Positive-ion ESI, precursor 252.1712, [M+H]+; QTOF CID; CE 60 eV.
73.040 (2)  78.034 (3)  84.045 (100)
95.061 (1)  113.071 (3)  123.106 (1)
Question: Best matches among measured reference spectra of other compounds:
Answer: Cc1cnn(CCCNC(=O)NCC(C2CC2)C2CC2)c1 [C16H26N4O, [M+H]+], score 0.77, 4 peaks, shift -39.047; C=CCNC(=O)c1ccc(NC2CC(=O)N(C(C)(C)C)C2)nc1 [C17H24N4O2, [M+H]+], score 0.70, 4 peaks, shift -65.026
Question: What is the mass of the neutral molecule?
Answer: 251.1634
Question: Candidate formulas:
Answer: C13H21N3O2 (+2.2 ppm), C10H22FN3O3 (-2.4 ppm), C11H26NO3P (-4.4 ppm), C12H26ClNO2 (-5.1 ppm), C8H22ClN7 (+5.6 ppm)
Question: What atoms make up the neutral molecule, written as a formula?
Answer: C13H21N3O2
Question: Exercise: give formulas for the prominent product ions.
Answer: 84.045 C4H6NO+
Question: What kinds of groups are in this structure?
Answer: lactam, urea
Question: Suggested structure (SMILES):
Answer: C=C1CN(C(=O)NC2CC(=O)N(C(C)(C)C)C2)C1
